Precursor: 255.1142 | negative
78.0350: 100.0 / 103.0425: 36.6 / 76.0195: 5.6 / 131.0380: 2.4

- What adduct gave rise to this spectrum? [M-H]-
- Computed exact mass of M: 256.1212
- Candidate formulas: C15H16N2O2 (+1.2 ppm), C10H17ClN6 (+4.5 ppm), C10H22FO4P (-9.8 ppm); 19 CHNOPSFCl formulas within 10 ppm
- Determine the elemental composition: C15H16N2O2
- Formula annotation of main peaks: 103.0425 C7H5N-; 78.0350 C5H4N-; 76.0195 C5H2N-
- Give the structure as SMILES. CCOCc1ccc(NC(=O)c2ccncc2)cc1
- Name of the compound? N-[4-(ethoxymethyl)phenyl]pyridine-4-carboxamide
- Instrument: Bruker timsTOF Pro 2
- Which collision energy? 60 eV
- Collision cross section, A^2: 165.4
